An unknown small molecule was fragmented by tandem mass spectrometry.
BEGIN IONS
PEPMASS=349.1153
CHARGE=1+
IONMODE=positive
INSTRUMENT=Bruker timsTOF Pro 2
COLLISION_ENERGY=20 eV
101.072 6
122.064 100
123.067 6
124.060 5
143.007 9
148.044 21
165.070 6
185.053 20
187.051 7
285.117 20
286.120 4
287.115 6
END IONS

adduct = [M+H]+
formula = C15H22ClFN2O2S
smiles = CC(C)C(NC(=O)NCC(C)S(C)=O)c1ccc(Cl)cc1F
